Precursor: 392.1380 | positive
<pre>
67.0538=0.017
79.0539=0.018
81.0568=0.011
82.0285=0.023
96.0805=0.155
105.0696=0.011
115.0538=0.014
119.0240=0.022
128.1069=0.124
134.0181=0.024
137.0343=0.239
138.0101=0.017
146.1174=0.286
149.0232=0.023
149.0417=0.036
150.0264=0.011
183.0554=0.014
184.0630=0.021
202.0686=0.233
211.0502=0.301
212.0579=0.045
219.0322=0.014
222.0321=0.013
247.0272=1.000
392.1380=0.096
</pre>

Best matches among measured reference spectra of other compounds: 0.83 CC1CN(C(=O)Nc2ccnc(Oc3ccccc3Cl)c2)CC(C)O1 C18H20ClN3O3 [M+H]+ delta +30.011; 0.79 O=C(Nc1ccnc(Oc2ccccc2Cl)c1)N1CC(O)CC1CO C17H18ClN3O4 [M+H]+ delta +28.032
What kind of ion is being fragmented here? [M+H]+
Formulas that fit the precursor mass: C13H26FNO9S (-1.3 ppm), C19H22ClN3O4 (+2.1 ppm), C13H23F2NO10 (+4.4 ppm), C13H23ClN7O3P (+4.8 ppm); 62 CHNOPSFCl formulas within 5 ppm
What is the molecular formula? C19H22ClN3O4
Which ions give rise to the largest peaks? 247.0272 C12H8ClN2O2+; 211.0502 C12H7N2O2+; 146.1174 C7H16NO2+
Resolved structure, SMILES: COCC1(O)CCN(C(=O)Nc2ccnc(Oc3ccccc3Cl)c2)CC1
Instrument: Orbitrap ID-X
Energy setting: merged NCE 20/30/60
